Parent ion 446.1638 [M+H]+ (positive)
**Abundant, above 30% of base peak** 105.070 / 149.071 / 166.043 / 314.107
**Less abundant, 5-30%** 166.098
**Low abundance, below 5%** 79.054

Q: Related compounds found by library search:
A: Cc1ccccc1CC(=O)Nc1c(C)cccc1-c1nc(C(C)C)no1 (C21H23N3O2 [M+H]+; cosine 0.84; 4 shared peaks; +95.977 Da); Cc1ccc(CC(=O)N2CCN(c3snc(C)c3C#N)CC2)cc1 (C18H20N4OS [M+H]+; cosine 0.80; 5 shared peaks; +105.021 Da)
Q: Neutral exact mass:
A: 445.1572
Q: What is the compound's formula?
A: C24H23N5O2S
Q: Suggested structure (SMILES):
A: Cc1cccc(CC(=O)Nc2cc(-c3cccs3)nn2-c2nc(=O)c3c([nH]2)CCCC3)c1
Q: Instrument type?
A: Orbitrap ID-X
Q: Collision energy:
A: 60% (normalized)
